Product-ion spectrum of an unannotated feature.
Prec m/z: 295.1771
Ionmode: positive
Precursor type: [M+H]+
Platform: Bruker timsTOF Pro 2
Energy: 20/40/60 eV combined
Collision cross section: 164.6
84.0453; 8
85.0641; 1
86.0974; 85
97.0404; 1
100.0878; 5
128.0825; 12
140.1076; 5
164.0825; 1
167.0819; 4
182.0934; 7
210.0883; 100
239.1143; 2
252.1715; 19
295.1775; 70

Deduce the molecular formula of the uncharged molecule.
C14H22N4O3
Top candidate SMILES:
CC(C)CN1CC(C(=O)N(C)CCc2ncon2)CC1=O
Identified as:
N-methyl-1-(2-methylpropyl)-N-[2-(1,2,4-oxadiazol-3-yl)ethyl]-5-oxopyrrolidine-3-carboxamide
